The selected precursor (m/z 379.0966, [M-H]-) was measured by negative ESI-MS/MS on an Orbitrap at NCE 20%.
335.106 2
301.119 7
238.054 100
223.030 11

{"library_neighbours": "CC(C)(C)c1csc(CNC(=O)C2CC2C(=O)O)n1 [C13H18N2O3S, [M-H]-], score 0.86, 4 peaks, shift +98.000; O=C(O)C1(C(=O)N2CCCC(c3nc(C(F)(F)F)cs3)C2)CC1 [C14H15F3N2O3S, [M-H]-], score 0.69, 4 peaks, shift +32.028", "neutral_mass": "380.1042", "candidate_formulas": "C17H20N2O6S (-0.9 ppm), C13H16F4N6OS (-1.0 ppm), C11H23Cl2FN4O5 (+2.4 ppm), C10H17F5N6O2S (-4.0 ppm); 79 CHNOPSFCl formulas within 5 ppm", "formula": "C17H20N2O6S", "np_class": "Amino acids and Peptides > β-lactams > Penicillins", "smiles": "COc1cccc(OC)c1C(=O)NC1C(=O)N2C1SC(C)(C)C2C(=O)O", "name": "methicillin", "reported_from": "Tanacetum argenteum"}
